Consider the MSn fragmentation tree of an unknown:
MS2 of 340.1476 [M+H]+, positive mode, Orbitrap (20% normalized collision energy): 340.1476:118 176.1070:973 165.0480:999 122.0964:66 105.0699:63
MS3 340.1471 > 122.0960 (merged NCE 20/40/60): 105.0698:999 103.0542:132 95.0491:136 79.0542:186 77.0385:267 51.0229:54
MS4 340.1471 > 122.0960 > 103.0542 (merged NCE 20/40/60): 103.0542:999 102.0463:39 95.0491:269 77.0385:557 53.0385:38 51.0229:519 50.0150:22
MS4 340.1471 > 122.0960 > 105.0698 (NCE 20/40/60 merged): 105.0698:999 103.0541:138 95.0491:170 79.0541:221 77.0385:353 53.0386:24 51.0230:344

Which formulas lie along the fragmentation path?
C19H22N3OS+ -(C11H10N2OS)-> C8H12N+ -(H5N)-> C8H7+
C19H22N3OS+ -(C11H10N2OS)-> C8H12N+ -(H3N)-> C8H9+
Empirical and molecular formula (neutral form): C19H21N3OS. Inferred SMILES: Cc1cc(C)c(C#N)c(SCCC(=O)NCCc2ccccc2)n1.
